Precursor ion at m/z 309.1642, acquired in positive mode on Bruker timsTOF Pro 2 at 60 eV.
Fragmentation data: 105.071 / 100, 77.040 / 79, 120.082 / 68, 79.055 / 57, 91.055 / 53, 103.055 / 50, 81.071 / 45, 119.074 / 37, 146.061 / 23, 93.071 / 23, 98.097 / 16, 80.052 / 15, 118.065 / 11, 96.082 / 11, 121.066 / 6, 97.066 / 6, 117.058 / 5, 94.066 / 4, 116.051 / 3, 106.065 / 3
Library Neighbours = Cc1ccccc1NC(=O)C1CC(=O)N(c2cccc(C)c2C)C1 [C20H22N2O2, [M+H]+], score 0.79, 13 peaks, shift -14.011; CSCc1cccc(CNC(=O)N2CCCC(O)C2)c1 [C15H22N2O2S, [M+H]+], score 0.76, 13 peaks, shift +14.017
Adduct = [M+H]+
Neutral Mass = 308.1558
Candidate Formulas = C13H22F6O (-1.8 ppm), C13H23ClF2N4 (-3.3 ppm), C16H24N2O2S (+3.5 ppm), C13H22F2N2O4 (+7.0 ppm), C11H22F2N6S (-8.3 ppm); 28 CHNOPSFCl formulas within 10 ppm
Formula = C16H24N2O2S
Fragments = 120.082 C8H10N+, 105.071 C8H9+, 91.055 C7H7+, 79.055 C6H7+, 77.040 C6H5+
Smiles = CSCc1cccc(CNC(=O)NC2CCC(O)CC2)c1
